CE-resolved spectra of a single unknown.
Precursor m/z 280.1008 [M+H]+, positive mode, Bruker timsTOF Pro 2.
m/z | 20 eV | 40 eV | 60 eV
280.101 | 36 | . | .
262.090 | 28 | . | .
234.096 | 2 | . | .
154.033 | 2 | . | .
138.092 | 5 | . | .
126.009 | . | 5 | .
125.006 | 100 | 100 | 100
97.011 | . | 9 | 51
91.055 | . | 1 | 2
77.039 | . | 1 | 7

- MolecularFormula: C14H17NO3S
- Best-matching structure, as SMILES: Cc1cscc1C(=O)N1CCC2(CC1)CC2C(=O)O
- Assigned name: 6-(4-methylthiophene-3-carbonyl)-6-azaspiro[2.5]octane-1-carboxylic acid
